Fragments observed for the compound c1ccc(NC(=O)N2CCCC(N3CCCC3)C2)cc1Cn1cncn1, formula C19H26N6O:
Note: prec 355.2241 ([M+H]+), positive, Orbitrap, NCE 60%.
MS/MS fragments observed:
# M/Z	Rel. Int.	Ion
42.0337	2	C2H4N+
55.0540	6	C4H7+
56.0493	20	C3H6N+
67.0540	3	C5H7+
70.0648	2	C4H8N+
72.0805	3	C4H10N+
82.0648	11	C5H8N+
84.0805	100	C5H10N+
112.0755	7	C6H10NO+
124.1118	5	C8H14N+
132.0442	9	C8H6NO+
139.0864	2	C7H11N2O+
153.1383	3	C9H17N2+
181.1334	3	C10H17N2O+
